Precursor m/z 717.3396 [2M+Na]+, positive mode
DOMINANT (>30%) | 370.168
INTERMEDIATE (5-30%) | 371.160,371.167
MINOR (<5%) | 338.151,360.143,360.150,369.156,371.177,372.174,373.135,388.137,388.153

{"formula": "C20H21N5O", "instrument": "Bruker timsTOF Pro 2", "collision_energy": "40 eV", "ccs": "256.7"}
